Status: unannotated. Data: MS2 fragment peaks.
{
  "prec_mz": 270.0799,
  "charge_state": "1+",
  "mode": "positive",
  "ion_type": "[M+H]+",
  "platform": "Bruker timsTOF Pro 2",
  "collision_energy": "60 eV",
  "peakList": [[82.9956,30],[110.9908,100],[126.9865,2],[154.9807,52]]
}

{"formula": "C12H15NO4S", "smiles": "CN(CC1CCOC1)C(=O)c1ccc(C(=O)O)s1"}
